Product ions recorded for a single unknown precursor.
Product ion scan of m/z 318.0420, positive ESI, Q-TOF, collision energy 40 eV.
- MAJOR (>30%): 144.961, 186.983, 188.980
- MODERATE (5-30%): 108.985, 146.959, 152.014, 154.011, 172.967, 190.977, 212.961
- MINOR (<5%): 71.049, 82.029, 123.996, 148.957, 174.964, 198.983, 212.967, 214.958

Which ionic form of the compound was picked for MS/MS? [M+H]+. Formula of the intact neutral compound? C12H13Cl2N3O3. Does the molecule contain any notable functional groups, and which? alcohol, methoxy, benzene ring, aryl chloride. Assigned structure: COCC(O)CNc1nc(-c2cc(Cl)cc(Cl)c2)no1. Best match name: 1-{[3-(3,5-dichlorophenyl)-1,2,4-oxadiazol-5-yl]amino}-3-methoxypropan-2-ol.
